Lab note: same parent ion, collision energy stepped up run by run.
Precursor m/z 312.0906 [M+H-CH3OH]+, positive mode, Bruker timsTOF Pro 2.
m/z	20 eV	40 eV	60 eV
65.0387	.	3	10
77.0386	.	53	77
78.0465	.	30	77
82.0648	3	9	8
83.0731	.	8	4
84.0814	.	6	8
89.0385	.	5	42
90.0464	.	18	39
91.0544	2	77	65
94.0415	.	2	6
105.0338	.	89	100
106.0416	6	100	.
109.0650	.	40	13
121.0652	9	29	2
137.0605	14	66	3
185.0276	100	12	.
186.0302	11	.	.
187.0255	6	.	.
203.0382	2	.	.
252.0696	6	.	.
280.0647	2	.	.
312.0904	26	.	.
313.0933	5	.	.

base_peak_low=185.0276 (C8H9O3S+); base_peak_high=105.0338 (C7H5O+)
Q: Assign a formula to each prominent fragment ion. 185.0276 C8H9O3S+; 137.0605 C8H9O2+; 121.0652 C8H9O+; 109.0650 C7H9O+; 106.0416 C7H6O+; 105.0338 C7H5O+; 91.0544 C7H7+; 90.0464 C7H6+. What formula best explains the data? C15H21NO6S. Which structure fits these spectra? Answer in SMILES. O=C(O)C1CCCCN1S(=O)(=O)c1cc(COC)ccc1OC.
